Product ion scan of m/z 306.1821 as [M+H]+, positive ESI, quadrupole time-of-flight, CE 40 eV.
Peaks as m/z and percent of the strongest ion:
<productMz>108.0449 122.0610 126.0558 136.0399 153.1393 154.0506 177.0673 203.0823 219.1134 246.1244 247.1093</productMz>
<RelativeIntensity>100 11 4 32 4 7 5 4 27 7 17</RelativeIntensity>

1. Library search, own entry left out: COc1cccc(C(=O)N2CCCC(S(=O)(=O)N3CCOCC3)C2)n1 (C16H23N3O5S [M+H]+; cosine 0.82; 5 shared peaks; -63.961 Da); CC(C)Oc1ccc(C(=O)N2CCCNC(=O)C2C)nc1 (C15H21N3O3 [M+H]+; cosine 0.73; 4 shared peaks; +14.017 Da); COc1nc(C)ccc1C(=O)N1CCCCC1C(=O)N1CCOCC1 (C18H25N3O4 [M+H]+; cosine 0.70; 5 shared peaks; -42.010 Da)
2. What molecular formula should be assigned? C16H23N3O3
3. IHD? 7
4. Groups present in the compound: amide; pyridine; piperidine
5. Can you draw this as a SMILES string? CCCNC(=O)C1CCCN(C(=O)c2cccc(=O)n2C)C1
